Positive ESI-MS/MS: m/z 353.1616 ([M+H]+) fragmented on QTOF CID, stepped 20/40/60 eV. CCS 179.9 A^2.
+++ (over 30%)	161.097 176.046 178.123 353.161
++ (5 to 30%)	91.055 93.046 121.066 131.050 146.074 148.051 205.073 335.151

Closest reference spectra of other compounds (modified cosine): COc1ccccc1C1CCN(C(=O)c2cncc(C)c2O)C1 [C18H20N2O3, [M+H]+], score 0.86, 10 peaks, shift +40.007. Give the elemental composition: C19H20N4O3. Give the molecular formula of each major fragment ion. 178.123 C11H16NO+; 176.046 C8H6N3O2+; 161.097 C11H13O+. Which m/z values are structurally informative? 91.055 = benzyl/tropylium. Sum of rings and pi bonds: 12. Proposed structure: COc1ccccc1C1CCCN1C(=O)c1cnc2c(cnn2C)c1O.
